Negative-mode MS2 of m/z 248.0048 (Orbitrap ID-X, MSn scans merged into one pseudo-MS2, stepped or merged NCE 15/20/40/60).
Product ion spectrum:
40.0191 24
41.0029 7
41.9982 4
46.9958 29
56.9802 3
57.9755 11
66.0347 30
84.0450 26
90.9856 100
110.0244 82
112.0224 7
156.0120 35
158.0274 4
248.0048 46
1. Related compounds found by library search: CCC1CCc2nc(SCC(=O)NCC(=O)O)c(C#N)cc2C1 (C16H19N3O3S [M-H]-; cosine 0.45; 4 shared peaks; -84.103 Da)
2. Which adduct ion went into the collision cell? [M-H]-
3. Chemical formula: C8H11NO4S2
4. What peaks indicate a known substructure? 41.9982 = cyanate
5. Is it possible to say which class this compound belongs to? Organic acids and derivatives > Carboxylic acids and derivatives > Amino acids, peptides, and analogues
6. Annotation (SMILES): O=C(O)CSCC(=O)NC1CCSC1=O
7. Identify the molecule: Erdosteine
